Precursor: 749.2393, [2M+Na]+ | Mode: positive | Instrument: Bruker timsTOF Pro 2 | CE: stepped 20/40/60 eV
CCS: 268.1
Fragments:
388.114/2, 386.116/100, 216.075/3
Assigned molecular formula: C17H21N3O4S
Q: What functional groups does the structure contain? amide, sulfonamide, benzene ring, pyridine
Putative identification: N-(2-hydroxy-6-methylpyridin-3-yl)-2-(N-methyl-3,4-dimethylbenzenesulfonamido)acetamide
Molecular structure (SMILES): c1cc(C)c(C)cc1S(=O)(=O)N(C)CC(=O)Nc1ccc(C)nc1O
